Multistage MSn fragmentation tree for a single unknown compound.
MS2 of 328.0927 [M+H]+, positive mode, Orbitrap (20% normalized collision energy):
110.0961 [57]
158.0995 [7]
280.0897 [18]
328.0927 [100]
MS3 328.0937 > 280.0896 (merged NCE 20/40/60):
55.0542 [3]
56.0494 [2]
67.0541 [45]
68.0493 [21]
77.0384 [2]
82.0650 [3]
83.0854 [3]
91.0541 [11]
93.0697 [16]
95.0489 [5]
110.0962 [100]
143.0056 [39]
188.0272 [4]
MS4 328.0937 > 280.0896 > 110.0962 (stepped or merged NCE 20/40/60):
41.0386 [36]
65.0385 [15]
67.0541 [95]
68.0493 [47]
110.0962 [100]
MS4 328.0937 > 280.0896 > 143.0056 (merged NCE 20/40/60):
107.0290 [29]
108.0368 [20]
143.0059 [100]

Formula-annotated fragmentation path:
C16H20ClFNOS+ -(CH4S)-> C15H16ClFNO+ -(C8H4ClFO)-> C7H12N+
C16H20ClFNOS+ -(CH4S)-> C15H16ClFNO+ -(C8H11NO)-> C7H5ClF+
1. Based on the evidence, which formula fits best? C16H19ClFNOS
2. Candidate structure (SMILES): CSC1CC2CCC(C1)N2C(=O)Cc1c(F)cccc1Cl
